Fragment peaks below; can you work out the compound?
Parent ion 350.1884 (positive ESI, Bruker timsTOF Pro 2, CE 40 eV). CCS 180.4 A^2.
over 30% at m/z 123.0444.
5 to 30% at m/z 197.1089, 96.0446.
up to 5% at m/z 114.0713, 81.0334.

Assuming [M+H]+, what neutral mass results? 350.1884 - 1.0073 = 349.1811 Da.
Of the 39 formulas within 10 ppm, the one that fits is C18H24FN3O3 (+2.7 ppm, RDBE 8).
Fragments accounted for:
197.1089 C10H14FN2O+, loss of C8H11NO2
123.0444 C7H7O2+, loss of C11H18FN3O
114.0713 C6H9FN+, loss of C12H16N2O3
96.0446 C5H6NO+, loss of C13H19FN2O2
81.0334 C5H5O+, loss of C13H20FN3O2
All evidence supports C18H24FN3O3 with the connectivity Cc1cc(CN2CC(F)CC2CN(C)C(=O)c2cc(C)oc2C)on1.
